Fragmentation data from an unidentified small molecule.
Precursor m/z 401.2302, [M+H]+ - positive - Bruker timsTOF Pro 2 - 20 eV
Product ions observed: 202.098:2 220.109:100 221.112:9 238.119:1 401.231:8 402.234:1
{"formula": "C20H28N6O3", "smiles": "CC(=O)NCC1CCn2ncc(C(=O)NC(c3nc(C4CC4)no3)C(C)C)c2C1"}
